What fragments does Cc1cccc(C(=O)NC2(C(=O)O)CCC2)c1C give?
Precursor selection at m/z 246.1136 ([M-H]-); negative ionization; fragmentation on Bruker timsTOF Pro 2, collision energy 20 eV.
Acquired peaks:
strong (>30%): 246.114 174.092
medium (5-30%): 202.123 218.082 105.071
weak (<5%): 159.068
CCS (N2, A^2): 164.9
